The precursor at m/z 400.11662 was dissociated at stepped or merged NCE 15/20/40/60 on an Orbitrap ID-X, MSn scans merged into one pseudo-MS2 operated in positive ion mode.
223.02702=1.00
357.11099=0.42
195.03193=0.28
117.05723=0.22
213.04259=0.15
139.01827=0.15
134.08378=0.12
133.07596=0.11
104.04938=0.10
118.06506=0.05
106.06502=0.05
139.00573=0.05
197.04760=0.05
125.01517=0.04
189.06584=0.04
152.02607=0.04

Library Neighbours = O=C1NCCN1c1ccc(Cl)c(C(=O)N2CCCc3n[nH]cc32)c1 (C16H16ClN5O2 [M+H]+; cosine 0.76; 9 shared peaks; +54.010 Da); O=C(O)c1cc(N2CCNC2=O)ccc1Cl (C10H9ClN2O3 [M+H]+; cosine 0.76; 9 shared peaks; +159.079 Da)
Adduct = [M+H]+
Candidate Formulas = C18H26NO3PS2 (+0.4 ppm), C13H19F2N3O9 (+1.0 ppm), C19H18ClN5O3 (-1.2 ppm), C10H20ClFN9O3P (-1.5 ppm), C17H17ClF3N5O (+4.9 ppm); 81 CHNOPSFCl formulas within 5 ppm
Formula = C19H18ClN5O3
Precursor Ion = C19H19ClN5O3+
Diagnostic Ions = 125.01517 = chlorobenzyl
Rdbe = 13
Smiles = NC(=O)N1CCc2cc(NC(=O)c3cc(N4CCNC4=O)ccc3Cl)ccc21
